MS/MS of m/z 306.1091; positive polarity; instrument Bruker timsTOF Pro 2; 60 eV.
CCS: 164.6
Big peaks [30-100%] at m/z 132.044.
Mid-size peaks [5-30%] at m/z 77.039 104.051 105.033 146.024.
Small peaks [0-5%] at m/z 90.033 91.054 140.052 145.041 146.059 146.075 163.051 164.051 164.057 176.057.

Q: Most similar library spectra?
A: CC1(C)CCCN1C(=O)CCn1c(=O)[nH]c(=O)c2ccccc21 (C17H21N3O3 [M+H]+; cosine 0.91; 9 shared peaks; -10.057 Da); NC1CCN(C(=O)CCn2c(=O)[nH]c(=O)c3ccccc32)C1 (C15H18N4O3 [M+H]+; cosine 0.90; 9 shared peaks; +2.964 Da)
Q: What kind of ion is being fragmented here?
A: [M+H]+
Q: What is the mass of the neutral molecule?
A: 305.1012
Q: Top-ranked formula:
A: C14H15N3O5
Q: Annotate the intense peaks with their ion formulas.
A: 77.039 C6H5+
Q: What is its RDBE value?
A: 9
Q: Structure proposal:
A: CC(OC(=O)CCn1c(=O)[nH]c(=O)c2ccccc21)C(N)=O
